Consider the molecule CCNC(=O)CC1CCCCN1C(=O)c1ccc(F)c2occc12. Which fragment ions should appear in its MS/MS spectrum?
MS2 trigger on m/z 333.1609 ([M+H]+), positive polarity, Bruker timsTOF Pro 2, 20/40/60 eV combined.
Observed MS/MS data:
84.082 47
107.029 78
135.024 233
163.020 999
246.093 273
288.104 427
CCS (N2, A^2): 176.4
